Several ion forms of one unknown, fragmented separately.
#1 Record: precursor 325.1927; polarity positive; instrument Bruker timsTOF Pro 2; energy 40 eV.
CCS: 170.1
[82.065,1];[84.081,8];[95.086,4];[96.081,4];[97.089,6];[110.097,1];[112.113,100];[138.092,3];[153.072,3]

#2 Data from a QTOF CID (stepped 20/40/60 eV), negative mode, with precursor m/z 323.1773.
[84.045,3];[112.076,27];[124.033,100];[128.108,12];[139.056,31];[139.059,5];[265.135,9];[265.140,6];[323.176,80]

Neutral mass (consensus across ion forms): 324.1854 from 325.1927 as [M+H]+, 324.1846 from 323.1773 as [M-H]-
{"formula": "C17H25FN2O3", "fragments": "from the [M-H]- precursor, 128.108 C7H14NO-; 124.033 C7H5FO-; 112.076 C6H10NO-; 84.045 C4H6NO-", "smiles": "COc1cc(CCNC(=O)N2CCCC2C(C)(C)O)ccc1F"}
